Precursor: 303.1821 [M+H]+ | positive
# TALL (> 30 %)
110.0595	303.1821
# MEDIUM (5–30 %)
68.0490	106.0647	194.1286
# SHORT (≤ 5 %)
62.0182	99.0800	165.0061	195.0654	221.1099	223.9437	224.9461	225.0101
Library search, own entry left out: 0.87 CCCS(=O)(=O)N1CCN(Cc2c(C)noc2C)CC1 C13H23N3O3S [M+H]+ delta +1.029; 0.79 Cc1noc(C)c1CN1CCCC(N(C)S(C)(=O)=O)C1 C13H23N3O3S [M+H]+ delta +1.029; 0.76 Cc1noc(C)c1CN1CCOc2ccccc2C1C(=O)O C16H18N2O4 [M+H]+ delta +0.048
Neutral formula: C16H22N4O2
Main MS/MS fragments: 194.1286 C10H16N3O+, 110.0595 C6H8NO+, 68.0490 C4H6N+
Q: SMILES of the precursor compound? Cc1noc(C)c1CN1CCCC(c2nc(C3CC3)no2)C1
Instrument: Orbitrap ID-X
Energy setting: 20% (normalized)
